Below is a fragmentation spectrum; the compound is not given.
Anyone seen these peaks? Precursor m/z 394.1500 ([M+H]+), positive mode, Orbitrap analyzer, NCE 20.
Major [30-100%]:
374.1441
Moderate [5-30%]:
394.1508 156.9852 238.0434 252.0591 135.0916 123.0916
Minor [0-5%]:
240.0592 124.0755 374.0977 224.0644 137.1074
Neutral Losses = FH (hydrogen fluoride) to 374.1441
Formula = C20H22ClF2N3O
Groups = amide; secondary amine; benzene ring; pyridine; piperidine; aryl fluoride; aryl chloride
Name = Befiradol
Smiles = c1(Cl)cc(C(=O)N2CCC(F)(CNCc3ccc(C)cn3)CC2)ccc1F
